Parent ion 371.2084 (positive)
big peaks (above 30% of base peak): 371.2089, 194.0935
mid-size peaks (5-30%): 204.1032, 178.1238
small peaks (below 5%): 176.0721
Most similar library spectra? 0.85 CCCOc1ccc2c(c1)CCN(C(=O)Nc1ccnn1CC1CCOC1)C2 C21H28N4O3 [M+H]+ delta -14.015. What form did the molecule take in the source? [M+H]+. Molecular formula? C20H26N4O3. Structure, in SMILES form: CCOc1ccc2c(c1)CN(C(=O)Nc1ccnn1CC1CCOC1)CC2. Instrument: Bruker timsTOF Pro 2. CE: 20 eV. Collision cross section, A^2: 197.0.
